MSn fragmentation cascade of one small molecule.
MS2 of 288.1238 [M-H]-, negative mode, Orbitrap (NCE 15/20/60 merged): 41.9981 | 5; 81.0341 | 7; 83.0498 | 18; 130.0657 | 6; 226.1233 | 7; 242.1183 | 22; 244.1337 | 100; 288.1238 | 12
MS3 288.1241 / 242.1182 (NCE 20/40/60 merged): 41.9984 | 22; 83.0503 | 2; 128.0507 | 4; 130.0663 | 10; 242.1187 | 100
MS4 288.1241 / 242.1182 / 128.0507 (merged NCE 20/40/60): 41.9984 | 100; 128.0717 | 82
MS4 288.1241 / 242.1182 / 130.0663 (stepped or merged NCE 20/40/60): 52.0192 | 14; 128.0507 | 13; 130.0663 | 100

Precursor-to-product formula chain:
C16H18NO4-, minus CH2O2 gives C15H16NO2-, minus C6H10O2 gives C9H6N-
C16H18NO4-, minus CH2O2 gives C15H16NO2-, minus C6H8O2 gives C9H8N-
1. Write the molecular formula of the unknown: C16H19NO4
2. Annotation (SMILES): O=C(NC1(C(=O)O)CCc2ccccc21)C1CCCCO1
